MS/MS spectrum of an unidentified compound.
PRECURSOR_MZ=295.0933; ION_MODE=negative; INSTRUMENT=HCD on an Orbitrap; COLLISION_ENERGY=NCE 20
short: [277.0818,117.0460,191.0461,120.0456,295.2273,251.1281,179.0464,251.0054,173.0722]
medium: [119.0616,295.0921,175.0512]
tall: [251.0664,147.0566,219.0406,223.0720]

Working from [M-H]-: M = 295.0933 + 1.0073 = 296.1006 Da.
Accurate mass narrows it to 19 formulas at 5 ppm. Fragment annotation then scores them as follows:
C13H16N2O6 -0.9 ppm, 100%
C9H12F4N6O -1.0 ppm, 69%
C8H17ClN6O4 +2.0 ppm, 69%
C14H17FN2O2S +3.7 ppm, 98%
Tied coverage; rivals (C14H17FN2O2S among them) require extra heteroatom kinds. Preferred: C13H16N2O6, -0.9 ppm, RDBE 7.
Can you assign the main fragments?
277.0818 C13H13N2O5-, loss of water (H2O)
251.0664 C11H11N2O5-, loss of C2H4O
223.0720 C10H11N2O4-, loss of C3H4O2
219.0406 C10H7N2O4-, loss of C3H8O2
191.0461 C9H7N2O3-, loss of C4H8O3
175.0512 C9H7N2O2-, loss of C4H8O4
147.0566 C8H7N2O-, loss of C5H8O5
119.0616 C7H7N2-, loss of C6H8O6
117.0460 C7H5N2-, loss of C6H10O6
Compound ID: N--Formylantimycic acid methyl ester; molecular formula C13H16N2O6; SMILES COC(=O)C(NC(=O)c1cccc(NC=O)c1O)C(C)O
